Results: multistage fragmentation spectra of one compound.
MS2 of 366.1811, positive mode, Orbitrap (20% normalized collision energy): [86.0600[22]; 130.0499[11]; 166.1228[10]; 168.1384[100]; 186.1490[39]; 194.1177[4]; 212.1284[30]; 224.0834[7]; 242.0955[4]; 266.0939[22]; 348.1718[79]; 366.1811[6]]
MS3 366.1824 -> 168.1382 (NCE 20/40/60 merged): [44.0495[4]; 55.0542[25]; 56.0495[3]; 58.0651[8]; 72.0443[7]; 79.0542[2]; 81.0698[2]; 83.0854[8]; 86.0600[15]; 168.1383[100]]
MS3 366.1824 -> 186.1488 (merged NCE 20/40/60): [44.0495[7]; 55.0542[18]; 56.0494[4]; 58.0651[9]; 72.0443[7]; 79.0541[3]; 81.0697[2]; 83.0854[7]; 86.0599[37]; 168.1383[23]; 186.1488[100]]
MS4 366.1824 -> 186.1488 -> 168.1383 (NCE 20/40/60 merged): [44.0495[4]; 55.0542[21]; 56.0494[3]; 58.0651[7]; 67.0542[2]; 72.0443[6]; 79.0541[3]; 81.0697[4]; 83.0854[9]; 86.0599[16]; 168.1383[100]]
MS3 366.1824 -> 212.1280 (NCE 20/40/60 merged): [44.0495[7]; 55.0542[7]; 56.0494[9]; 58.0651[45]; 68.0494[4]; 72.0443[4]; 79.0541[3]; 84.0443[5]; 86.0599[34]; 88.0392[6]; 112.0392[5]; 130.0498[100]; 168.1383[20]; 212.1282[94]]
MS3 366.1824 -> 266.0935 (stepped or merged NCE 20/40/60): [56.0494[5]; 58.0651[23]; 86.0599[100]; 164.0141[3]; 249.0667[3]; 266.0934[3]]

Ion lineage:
C18H25FN3O4+ -(C8H7FN2O3)-> C10H18NO+
C18H25FN3O4+ -(C8H5FN2O2)-> C10H20NO2+ -(H2O)-> C10H18NO+
C18H25FN3O4+ -(C7H7FN2O)-> C11H18NO3+
C18H25FN3O4+ -(C6H12O)-> C12H13FN3O3+
- So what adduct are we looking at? [M+H]+
- So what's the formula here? C18H24FN3O4
- Best-matching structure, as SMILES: NC(=O)c1cc(NC(=O)N2CCOCC2C2CCCCC2O)ccc1F
